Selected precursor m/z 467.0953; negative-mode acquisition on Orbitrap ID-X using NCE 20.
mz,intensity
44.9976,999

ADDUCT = [M+HCOO]-
FORMULA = C19H22N2O5S2
FRAGMENTS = 44.9976 CHO2-
CLASS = Organoheterocyclic compounds > Piperidines > Piperidinecarboxylic acids and derivatives
GROUPS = ester, amide, methoxy, sulfonamide, benzene ring, piperidine, thiophene
SMILES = COC(=O)c1scc(-c2ccc(C)cc2)c1S(=O)(=O)N1CCC(C(N)=O)CC1
